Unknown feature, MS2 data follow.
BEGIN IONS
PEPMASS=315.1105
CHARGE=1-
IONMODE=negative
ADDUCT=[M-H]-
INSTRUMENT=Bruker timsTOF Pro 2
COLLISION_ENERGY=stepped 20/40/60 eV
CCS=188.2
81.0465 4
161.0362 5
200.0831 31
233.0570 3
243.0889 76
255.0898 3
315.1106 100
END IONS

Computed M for [M-H]-: 315.1105 + 1.0073 = 316.1178
Note: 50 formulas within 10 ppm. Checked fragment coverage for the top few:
C8H22ClN6O3P -0.6 ppm, 100%
C15H16N4O4 +2.0 ppm, 100%
C10H17ClN8O2 +4.7 ppm, 100%
C9H17N8O3P +5.2 ppm, 100%
Tied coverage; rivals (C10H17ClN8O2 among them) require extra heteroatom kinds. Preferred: C15H16N4O4, +2.0 ppm, RDBE 10.
Can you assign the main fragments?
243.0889 C12H11N4O2-, loss of C3H4O2
233.0570 C11H9N2O4-, loss of C4H6N2
200.0831 C11H10N3O-, loss of C4H5NO3
161.0362 C8H5N2O2-, loss of C7H10N2O2
81.0465 C4H5N2-, loss of C11H10N2O4
Fragmentation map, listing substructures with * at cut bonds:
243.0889 *NC(=O)c1ccc(NC(=O)c2ccnn2C)cc1
233.0570 *C(=O)Nc1ccc(C(=O)NCCC(=O)O)cc1
200.0831 *c1ccc(NC(=O)c2ccnn2C)cc1
161.0362 *NC(=O)c1ccc(NC(*)=O)cc1
Verdict: Cn1nccc1C(=O)Nc1ccc(C(=O)NCCC(=O)O)cc1 (formula C15H16N4O4).
